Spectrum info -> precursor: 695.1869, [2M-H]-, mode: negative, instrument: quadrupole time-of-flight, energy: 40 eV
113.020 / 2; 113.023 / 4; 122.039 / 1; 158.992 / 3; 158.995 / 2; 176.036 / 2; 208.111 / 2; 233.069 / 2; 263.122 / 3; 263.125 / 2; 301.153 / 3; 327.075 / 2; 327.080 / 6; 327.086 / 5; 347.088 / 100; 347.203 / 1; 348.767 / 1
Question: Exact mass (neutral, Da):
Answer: 348.0955
Question: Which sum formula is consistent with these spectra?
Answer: C14H18F2N2O4S
Question: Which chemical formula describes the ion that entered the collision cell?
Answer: C28H35F4N4O8S2-
Question: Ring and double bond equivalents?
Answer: 6
Question: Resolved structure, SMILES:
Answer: O=C(CNS(=O)(=O)c1c(F)cccc1F)NCC1(O)CCCC1
Question: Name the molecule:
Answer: 2-(2,6-difluorobenzenesulfonamido)-N-[(1-hydroxycyclopentyl)methyl]acetamide
